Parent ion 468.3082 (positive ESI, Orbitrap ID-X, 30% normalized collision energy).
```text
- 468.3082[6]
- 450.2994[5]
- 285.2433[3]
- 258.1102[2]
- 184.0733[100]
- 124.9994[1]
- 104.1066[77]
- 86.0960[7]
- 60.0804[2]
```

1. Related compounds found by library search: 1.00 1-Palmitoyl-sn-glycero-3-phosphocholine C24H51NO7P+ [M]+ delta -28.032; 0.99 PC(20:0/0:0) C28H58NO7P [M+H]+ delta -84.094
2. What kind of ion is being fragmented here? [M]+
3. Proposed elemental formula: C22H47NO7P+
4. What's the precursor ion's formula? C22H47NO7P+
5. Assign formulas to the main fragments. 450.2994 C22H45NO6P+; 285.2433 C17H33O3+; 184.0733 C5H15NO4P+; 104.1066 C5H14NO+; 86.0960 C5H12N+
6. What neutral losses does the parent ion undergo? H2O (water) to 450.2994, C5H14NO4P (phosphocholine) to 285.2433
7. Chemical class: Lipids and lipid-like molecules > Glycerophospholipids
8. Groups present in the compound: ester; alcohol; quaternary ammonium; phosphate; long alkyl chain
9. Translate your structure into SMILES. CCCCCCCCCCCCCC(=O)OCC(O)COP(=O)(O)OCC[N+](C)(C)C
10. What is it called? 1-Myristoyl-sn-glycero-3-phosphocholine
